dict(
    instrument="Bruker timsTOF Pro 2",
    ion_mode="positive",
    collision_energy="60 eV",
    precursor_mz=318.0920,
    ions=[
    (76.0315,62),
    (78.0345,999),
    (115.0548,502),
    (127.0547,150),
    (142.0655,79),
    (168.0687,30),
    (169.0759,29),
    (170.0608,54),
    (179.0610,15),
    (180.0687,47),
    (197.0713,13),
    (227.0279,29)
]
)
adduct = [M+H]+
neutral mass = 317.0834
precursor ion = C15H16N3O3S+
fragments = 78.0345 C5H4N+; 76.0315 C6H4+
formula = C15H15N3O3S
rdbe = 10
groups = amide; sulfonamide; benzene ring; pyridine
smiles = O=C(Nc1cccc(S(=O)(=O)NC2CC2)c1)c1ccccn1
